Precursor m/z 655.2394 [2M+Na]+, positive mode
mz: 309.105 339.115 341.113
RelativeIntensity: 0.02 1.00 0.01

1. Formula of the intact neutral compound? C17H20N2O2S
2. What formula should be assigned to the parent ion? C34H40N4NaO4S2+
3. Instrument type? Bruker timsTOF Pro 2
4. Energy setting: 40 eV
5. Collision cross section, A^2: 255.3
